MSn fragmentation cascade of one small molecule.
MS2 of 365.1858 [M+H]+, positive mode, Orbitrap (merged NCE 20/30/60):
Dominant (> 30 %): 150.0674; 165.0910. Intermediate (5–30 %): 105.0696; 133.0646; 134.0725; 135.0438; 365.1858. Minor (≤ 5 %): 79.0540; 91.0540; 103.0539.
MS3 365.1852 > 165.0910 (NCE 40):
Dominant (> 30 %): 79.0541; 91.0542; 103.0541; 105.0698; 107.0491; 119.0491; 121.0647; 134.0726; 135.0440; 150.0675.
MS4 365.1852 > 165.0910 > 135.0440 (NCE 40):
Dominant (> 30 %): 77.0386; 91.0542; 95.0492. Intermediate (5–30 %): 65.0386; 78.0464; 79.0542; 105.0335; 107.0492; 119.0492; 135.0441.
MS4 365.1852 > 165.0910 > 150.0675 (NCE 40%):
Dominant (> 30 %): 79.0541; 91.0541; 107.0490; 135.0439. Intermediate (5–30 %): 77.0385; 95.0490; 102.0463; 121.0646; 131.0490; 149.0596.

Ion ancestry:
C22H25N2O3+ -(C12H12N2O)-> C10H13O2+ -(C2H6)-> C8H7O2+
C22H25N2O3+ -(C12H12N2O)-> C10H13O2+ -(CH3)-> C9H10O2+
Chemical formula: C22H24N2O3
Candidate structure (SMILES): n1(CCc2ccc(OC)c(OC)c2)c(C)nc(=O)c(-c2ccccc2)c1C
What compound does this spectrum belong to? 1-[2-(3,4-dimethoxyphenyl)ethyl]-2,6-dimethyl-5-phenyl-4(1H)-pyrimidinone
